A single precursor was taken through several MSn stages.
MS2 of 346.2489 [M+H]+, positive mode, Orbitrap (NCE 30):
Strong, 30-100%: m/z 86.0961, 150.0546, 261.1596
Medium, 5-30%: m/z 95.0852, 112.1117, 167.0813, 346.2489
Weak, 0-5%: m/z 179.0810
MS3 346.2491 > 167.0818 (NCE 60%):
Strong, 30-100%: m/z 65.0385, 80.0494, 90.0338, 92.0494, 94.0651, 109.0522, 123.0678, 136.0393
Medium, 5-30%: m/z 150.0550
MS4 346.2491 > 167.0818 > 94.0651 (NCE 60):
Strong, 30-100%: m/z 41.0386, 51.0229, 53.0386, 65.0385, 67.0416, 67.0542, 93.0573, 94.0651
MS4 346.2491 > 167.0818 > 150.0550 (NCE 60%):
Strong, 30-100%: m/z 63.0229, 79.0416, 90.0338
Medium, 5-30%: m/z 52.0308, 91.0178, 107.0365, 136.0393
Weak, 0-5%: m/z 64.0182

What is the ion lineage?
C20H32N3O2+ -(C12H21N)-> C8H11N2O2+ -(C2H3NO2)-> C6H8N+
C20H32N3O2+ -(C12H21N)-> C8H11N2O2+ -(H3N)-> C8H8NO2+
Formula: C20H31N3O2
Smiles: COc1ccc(CC(=O)NCC2(N3CCCCC3)CCCCC2)nc1
